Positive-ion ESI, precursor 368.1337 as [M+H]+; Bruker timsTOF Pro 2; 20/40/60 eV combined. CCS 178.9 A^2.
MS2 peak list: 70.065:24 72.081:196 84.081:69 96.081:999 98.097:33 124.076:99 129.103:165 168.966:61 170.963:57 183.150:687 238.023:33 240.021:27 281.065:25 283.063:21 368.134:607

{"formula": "C17H26BrN3O", "groups": "amide; secondary amine; tertiary amine; benzene ring; piperidine; aryl bromide", "smiles": "CCCNC(=O)CN1CCC(NCc2ccccc2Br)CC1"}
